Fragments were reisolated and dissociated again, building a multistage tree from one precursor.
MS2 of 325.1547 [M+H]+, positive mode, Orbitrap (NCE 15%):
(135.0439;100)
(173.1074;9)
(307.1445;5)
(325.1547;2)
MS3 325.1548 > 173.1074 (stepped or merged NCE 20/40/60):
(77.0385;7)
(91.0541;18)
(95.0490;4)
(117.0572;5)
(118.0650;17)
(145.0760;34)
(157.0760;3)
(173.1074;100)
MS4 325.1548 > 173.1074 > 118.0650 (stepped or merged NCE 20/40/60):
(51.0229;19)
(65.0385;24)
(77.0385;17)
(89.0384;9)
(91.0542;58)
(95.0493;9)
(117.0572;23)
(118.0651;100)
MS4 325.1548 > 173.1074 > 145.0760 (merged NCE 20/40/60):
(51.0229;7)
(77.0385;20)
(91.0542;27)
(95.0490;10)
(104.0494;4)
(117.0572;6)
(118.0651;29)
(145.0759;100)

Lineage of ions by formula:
C19H21N2O3+ -(C8H8O3)-> C11H13N2+ -(C3H5N)-> C8H8N+
C19H21N2O3+ -(C8H8O3)-> C11H13N2+ -(C2H4)-> C9H9N2+
Neutral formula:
C19H20N2O3
Proposed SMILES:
CCC1=NN(C(=O)c2ccc(OC)cc2)C(O)(c2ccccc2)C1
